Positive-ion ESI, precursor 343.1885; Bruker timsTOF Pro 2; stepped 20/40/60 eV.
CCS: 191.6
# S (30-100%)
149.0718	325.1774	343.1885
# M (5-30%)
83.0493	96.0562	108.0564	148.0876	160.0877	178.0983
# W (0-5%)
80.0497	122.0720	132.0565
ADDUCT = [M+H]+
FORMULA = C17H22N6O2
FRAGMENTS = 325.1774 C17H21N6O+, 178.0983 C9H12N3O+, 160.0877 C9H10N3+, 149.0718 C8H9N2O+, 148.0876 C8H10N3+, 108.0564 C5H6N3+, 96.0562 C4H6N3+, 83.0493 C5H7O+
SMILES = Cn1nc(C(=O)NC2CCOCC2Nc2ccncn2)cc1C1CC1
